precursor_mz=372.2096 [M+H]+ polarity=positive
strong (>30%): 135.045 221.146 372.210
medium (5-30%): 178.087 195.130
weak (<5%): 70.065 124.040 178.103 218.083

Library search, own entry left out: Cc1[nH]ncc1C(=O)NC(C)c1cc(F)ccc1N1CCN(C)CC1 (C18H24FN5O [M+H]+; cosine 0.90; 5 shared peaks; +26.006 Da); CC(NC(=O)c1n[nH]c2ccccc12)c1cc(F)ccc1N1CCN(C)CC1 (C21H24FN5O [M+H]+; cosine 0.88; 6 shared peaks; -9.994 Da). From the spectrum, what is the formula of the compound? C21H26FN3O2. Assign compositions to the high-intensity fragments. 221.146 C13H18FN2+, 195.130 C11H16FN2+, 178.103 C11H13FN+, 178.087 C10H12NO2+, 135.045 C8H7O2+, 70.065 C4H8N+. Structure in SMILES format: COc1ccccc1C(=O)NC(C)c1cc(F)ccc1N1CCN(C)CC1. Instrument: Orbitrap ID-X. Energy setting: NCE 20%.
